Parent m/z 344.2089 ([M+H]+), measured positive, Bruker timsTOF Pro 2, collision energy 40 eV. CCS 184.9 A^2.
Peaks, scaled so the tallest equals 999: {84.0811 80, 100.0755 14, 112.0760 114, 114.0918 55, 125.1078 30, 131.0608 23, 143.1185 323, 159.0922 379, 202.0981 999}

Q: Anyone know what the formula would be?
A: C18H25N5O2
Q: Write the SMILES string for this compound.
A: CNC(=O)C1CCCN(C(=O)NCCCc2nc3ccccc3[nH]2)C1
